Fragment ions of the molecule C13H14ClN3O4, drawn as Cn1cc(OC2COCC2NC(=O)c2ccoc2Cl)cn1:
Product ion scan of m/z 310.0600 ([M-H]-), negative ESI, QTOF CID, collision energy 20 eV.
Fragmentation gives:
strong (>30%): 100.980 208.073 230.093 310.059
medium (5-30%): 97.041
weak (<5%): 212.013
Collision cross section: 164.8
